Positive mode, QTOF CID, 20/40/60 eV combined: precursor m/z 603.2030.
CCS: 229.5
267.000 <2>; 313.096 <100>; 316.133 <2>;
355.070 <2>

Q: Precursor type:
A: [2M+Na]+
Q: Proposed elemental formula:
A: C15H15FN2O3
Q: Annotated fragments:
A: 313.096 C15H15FN2NaO3+
